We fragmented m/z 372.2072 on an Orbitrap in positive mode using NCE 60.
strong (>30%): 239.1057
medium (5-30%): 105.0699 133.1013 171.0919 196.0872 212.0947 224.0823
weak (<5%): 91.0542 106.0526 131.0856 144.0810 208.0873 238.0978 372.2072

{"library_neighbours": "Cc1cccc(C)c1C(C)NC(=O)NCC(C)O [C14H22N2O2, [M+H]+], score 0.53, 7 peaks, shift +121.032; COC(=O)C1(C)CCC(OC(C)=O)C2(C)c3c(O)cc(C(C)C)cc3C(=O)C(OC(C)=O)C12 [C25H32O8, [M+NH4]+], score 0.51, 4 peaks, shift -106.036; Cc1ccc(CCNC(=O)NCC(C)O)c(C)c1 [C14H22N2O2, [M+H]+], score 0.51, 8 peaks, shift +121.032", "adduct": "[M+H]+", "formula": "C24H25N3O", "fragments": "239.1057 C14H13N3O+, 224.0823 C13H10N3O+, 196.0872 C12H10N3+, 133.1013 C10H13+, 105.0699 C8H9+", "class": "Phenylbenzimidazoles", "smiles": "COc1ccc(-n2cnc3cc(NCc4ccc(C(C)C)cc4)ccc32)cc1"}
